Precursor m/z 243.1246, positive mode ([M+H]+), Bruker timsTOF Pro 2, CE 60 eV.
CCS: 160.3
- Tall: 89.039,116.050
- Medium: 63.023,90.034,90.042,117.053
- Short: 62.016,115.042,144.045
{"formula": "C13H14N4O", "smiles": "O=C(c1cc(-c2ccncc2)[nH]n1)N1CCCC1"}
